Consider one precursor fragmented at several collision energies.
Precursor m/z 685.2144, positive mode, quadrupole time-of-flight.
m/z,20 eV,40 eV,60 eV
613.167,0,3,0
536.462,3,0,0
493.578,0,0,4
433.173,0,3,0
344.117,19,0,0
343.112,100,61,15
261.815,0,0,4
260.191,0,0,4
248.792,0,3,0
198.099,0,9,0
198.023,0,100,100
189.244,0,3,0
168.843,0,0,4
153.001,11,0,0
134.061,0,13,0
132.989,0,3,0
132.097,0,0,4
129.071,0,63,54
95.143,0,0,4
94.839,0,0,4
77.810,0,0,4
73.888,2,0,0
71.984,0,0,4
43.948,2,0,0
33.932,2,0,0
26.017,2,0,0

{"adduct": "[2M+H]+", "fragments": "198.023 C8H8NO3S+; 153.001 C7H5O2S+; 134.061 C8H8NO+; 129.071 C10H9+", "formula": "C18H18N2O3S", "smiles": "c1cc(C)cc(C(=O)NC2C3Cc4ccccc4C32)c1S(N)(=O)=O"}
